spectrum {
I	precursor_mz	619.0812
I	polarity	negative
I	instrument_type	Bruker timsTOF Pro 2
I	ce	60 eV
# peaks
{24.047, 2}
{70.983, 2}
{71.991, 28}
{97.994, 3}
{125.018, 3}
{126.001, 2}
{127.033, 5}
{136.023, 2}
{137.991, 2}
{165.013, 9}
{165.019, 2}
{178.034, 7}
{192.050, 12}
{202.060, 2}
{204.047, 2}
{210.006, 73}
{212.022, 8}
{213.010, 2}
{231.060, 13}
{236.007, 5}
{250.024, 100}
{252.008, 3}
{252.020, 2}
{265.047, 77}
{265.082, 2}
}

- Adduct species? [2M-H]-
- Which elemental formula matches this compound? C13H14N2O3S2
- Structure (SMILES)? Cc1cc(C(=O)NCc2nc(C(=O)O)c(C)s2)sc1C
